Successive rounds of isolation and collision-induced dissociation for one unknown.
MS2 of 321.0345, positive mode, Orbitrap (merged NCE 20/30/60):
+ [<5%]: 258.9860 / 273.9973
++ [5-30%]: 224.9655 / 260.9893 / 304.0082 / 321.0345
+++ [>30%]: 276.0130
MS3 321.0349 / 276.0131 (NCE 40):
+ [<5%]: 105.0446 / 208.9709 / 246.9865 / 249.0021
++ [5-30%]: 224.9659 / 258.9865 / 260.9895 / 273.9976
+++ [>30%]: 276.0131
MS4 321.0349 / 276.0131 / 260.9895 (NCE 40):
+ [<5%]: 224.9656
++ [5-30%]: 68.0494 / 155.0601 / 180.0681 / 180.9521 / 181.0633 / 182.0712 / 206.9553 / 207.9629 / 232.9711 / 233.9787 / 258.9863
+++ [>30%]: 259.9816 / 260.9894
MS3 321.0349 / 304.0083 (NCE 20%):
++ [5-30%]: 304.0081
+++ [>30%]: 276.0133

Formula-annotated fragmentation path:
C13H14BrN4O+, minus CH3NO gives C12H11BrN3+, minus CH3 gives C11H8BrN3+
C13H14BrN4O+, minus H3N gives C13H11BrN3O+
ADDUCT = [M+H]+
FORMULA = C13H13BrN4O
SMILES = NC(=O)C1CCCN1c1ncc2cc(Br)ccc2n1
